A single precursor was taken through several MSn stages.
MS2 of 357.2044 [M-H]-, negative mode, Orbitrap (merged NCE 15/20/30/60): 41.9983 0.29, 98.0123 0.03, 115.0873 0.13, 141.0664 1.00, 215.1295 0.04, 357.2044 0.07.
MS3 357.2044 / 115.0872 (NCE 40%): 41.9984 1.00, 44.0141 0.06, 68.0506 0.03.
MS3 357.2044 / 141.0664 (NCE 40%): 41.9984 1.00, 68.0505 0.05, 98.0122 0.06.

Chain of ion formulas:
C18H25N6O2-, minus C13H14N4O gives C5H11N2O-
C18H25N6O2-, minus C12H16N4 gives C6H9N2O2-
Question: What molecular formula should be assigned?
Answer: C18H26N6O2
Question: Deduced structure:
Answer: CCCc1c(NC(=O)NC(CCC)C(N)=O)cnn1-c1cc(C)ccn1
